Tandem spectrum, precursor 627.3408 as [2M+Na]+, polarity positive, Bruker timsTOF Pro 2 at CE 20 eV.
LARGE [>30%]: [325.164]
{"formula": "C16H22N4O2", "precursor_ion": "C32H44N8NaO4+", "fragments": "325.164 C16H22N4NaO2+"}
